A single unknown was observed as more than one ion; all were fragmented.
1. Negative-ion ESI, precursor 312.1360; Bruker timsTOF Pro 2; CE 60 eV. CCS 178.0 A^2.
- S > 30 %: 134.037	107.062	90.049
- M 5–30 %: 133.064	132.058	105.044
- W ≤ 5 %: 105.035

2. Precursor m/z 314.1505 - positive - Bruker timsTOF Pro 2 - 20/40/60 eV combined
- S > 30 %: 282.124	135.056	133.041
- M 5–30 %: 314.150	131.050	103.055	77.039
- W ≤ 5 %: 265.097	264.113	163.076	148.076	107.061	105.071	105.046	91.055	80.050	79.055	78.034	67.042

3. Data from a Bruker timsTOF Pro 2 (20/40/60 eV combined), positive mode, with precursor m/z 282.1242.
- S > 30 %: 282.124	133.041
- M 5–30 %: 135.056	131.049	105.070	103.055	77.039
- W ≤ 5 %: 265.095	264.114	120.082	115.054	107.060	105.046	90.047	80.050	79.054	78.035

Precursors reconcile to 313.1433 from 312.1360 as [M-H]-, 313.1432 from 314.1505 as [M+H]+, 313.1431 from 282.1242 as [M+H-CH3OH]+.
Formula: C17H19N3O3
Fragments: from the [M-H]- precursor, 134.037 C6H4N3O-; 132.058 C7H6N3-; 107.062 C6H7N2-; 105.044 C6H5N2-; 90.049 C7H6-
Smiles: c1(C(=O)OC)cccc(CCNC(=O)c2n[nH]c3c2CCC3)c1
Name: methyl 3-[2-({1H,4H,5H,6H-cyclopenta[c]pyrazol-3-yl}formamido)ethyl]benzoate
